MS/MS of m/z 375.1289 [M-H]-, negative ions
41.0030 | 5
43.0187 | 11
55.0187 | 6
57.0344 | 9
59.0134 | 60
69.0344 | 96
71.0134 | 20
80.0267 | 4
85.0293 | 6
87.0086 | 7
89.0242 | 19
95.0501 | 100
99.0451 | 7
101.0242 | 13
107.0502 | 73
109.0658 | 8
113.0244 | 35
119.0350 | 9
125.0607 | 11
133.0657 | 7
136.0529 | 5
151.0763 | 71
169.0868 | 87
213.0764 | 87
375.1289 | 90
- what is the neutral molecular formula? C16H24O10
- Annotated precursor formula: C16H23O10-
- Based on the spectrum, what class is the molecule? Prenol lipids / Terpene glycosides
- NPClassifier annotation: Terpenoids > Monoterpenoids > Iridoids monoterpenoids
- Identify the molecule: 8-Epiloganic acid
- Proposed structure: OCC1OC(OC2OC=C(C(=O)O)C3CC(O)C(C)C23)C(O)C(O)C1O
- Where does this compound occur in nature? Strychnos lucida, Strychnos nux-vomica, Strychnos axillaris, Cistanche tubulosa and others
- Instrument: Orbitrap ID-X, MSn scans merged into one pseudo-MS2
- Energy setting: merged NCE 20/30/40/60
